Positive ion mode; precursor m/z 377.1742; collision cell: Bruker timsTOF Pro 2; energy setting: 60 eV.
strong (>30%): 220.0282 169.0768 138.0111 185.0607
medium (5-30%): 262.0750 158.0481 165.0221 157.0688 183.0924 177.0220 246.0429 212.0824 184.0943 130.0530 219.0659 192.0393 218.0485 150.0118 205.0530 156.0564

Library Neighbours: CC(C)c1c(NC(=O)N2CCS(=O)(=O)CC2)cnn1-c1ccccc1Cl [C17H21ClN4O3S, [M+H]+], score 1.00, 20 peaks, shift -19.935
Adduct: [M+H]+
Formula: C19H25ClN4O2
Groups: alcohol; urea; benzene ring; pyrrolidine; pyrazole; aryl chloride
Smiles: c1ccc(Cl)c(-n2ncc(NC(=O)N3CCCC3(C)CO)c2C(C)C)c1
